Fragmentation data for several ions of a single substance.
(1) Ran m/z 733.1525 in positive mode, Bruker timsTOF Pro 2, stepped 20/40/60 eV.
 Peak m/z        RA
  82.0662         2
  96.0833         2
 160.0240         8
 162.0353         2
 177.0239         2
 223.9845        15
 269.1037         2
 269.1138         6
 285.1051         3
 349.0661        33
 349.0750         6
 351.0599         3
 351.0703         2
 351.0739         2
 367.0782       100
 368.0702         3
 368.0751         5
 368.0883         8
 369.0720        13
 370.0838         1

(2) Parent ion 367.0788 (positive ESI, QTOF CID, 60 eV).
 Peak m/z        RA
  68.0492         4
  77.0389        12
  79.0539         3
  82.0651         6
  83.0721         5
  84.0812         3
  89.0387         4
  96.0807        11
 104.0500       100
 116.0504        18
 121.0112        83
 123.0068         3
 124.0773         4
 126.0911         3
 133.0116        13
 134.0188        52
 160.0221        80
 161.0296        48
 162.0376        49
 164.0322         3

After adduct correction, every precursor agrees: 366.0726 from 733.1525 as [2M+H]+, 366.0715 from 367.0788 as [M+H]+.
Elemental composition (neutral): C16H18N2O4S2
Top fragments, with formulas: from the [2M+H]+ precursor, 367.0782 C16H19N2O4S2+, 223.9845 C9H6NO2S2+
Which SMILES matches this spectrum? O=C(O)CC1CCCN(S(=O)(=O)c2csc(-c3ccccc3)n2)C1
